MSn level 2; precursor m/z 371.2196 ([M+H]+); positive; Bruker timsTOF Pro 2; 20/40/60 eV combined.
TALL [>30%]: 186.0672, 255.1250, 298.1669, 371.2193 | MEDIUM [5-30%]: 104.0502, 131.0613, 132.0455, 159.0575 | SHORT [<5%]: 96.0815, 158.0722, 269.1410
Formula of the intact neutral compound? C19H26N6O2. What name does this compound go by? N-{1-[(dimethylcarbamoyl)methyl]piperidin-4-yl}-3-methyl-4-(1H-1,2,4-triazol-1-yl)benzamide. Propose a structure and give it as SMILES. Cc1cc(C(=O)NC2CCN(CC(=O)N(C)C)CC2)ccc1-n1cncn1.
